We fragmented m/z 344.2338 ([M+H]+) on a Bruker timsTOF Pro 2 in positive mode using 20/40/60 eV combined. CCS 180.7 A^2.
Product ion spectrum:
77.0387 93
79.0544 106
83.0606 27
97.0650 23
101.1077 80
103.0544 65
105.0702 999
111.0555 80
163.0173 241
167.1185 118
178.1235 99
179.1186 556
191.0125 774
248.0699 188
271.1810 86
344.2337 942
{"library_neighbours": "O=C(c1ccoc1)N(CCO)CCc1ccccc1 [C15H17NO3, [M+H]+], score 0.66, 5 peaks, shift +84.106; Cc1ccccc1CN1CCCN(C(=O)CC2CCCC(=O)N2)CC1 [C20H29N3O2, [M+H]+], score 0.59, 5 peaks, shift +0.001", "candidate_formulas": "C11H31FN7O2P (+1.3 ppm), C20H29N3O2 (+1.6 ppm), C14H31F2N3O4 (-5.1 ppm), C15H27F2N7 (-9.0 ppm); 21 CHNOPSFCl formulas within 10 ppm", "formula": "C20H29N3O2", "diagnostic_ions": "77.0387 = phenyl", "rdbe": "8", "smiles": "Cc1ccc(CN(CCO)CC2CCCOC2c2nccn2C)cc1"}
